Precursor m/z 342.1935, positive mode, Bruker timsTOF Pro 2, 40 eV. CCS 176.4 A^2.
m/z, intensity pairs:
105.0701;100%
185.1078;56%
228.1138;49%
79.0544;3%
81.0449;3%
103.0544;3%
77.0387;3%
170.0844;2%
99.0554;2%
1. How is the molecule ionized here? [M+H]+
2. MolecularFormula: C18H23N5O2
3. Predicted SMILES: O=C1CCN(C(=O)NCc2nccn2CCc2ccccc2)CCN1
